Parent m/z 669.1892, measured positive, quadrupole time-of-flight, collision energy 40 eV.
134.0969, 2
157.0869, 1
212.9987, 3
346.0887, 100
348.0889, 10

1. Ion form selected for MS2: [2M+Na]+
2. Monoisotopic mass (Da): 323.0991
3. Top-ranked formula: C16H18FNO3S
4. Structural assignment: S(=O)(=O)(Nc1c(C)cc(C)cc1C)c1ccc(OC)cc1F
